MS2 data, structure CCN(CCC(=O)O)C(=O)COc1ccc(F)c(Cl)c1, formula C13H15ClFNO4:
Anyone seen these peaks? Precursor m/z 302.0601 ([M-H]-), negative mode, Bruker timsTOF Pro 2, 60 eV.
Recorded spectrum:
strong (>30%): 109.0098 144.9864
medium (5-30%): 89.0036 116.0509
Collision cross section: 167.7
